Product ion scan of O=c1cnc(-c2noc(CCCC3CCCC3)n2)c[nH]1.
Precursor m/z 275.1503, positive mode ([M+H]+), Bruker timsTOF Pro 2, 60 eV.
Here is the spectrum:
138.031	14
137.045	2	C5H5N4O+
122.036	9
120.021	23
95.086	21	C7H11+
93.071	30
93.009	25	C4HN2O+
92.025	11
91.054	41
79.055	45
78.047	2
77.039	100
69.071	2	C5H9+
67.055	32	C5H7+
65.038	5
65.014	3	C3HN2+
